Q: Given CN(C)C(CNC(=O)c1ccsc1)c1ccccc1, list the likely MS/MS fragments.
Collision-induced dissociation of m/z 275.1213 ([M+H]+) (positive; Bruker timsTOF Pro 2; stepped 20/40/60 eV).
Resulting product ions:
(82.9950, 10) = C4H3S+
(110.9902, 100) = C5H3OS+
(230.0643, 32) = C13H12NOS+
(232.0615, 2)
